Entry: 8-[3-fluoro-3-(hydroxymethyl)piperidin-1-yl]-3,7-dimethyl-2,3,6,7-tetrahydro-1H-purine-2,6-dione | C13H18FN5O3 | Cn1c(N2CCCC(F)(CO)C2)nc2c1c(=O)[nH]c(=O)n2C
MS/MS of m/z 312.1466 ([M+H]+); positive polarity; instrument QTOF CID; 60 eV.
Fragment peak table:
strong (>30%): 81.045 83.061 108.056 122.068 176.069 189.077 191.093 208.083
Ion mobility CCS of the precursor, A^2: 167.0
